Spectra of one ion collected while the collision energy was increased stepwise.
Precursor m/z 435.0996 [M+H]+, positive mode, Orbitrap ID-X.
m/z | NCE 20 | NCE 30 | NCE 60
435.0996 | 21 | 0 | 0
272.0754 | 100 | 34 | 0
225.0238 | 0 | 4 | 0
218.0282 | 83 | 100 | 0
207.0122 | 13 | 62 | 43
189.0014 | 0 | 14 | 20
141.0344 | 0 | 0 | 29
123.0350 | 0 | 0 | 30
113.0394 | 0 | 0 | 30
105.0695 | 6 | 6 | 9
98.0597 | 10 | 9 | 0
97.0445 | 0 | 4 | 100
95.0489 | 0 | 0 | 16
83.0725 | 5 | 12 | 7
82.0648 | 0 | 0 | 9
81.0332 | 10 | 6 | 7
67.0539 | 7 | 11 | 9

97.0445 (C6H6F+) becomes the base peak at high energy, while 272.0754 (C12H15FNO3S+) holds that role at low energy.
1. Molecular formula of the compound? C18H18F4N2O4S
2. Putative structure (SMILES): COc1ccc(F)cc1S(=O)(=O)N1CCC(COc2cccc(C(F)(F)F)n2)C1
3. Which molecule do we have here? 2-{[1-(5-fluoro-2-methoxybenzenesulfonyl)pyrrolidin-3-yl]methoxy}-6-(trifluoromethyl)pyridine
